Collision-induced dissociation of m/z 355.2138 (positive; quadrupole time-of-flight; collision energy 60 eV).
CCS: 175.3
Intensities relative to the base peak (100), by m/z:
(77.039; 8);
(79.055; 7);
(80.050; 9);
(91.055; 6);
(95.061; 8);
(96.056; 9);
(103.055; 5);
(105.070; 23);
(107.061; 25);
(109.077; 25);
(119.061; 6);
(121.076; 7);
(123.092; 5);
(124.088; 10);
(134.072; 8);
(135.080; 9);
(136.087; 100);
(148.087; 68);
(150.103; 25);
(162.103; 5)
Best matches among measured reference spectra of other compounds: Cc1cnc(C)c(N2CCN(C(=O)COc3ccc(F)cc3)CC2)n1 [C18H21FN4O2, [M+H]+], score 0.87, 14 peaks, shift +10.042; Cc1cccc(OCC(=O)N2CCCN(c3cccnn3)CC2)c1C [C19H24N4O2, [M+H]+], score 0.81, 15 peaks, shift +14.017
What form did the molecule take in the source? [M+H]+
Assigned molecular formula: C20H26N4O2
Proposed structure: Cc1cc(C)cc(OCC(=O)N2CCN(c3nc(C)cnc3C)CC2)c1
